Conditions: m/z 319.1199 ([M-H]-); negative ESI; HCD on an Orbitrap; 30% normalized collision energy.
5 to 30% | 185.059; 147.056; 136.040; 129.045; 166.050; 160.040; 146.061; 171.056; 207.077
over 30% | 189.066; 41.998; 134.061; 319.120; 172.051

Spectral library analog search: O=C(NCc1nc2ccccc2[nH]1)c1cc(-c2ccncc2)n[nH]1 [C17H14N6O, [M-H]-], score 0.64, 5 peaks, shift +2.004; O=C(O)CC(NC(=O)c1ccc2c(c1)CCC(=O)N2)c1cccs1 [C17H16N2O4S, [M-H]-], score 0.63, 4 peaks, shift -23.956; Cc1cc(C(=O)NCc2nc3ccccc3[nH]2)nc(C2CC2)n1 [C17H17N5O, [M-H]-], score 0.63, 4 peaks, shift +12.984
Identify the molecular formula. C18H16N4O2
The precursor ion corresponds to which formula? C18H15N4O2-
Do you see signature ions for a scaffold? 41.998 = cyanate
What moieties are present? amide, benzene ring
Can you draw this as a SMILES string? NC(=O)c1cccc(CCNC(=O)c2ccc3nccnc3c2)c1
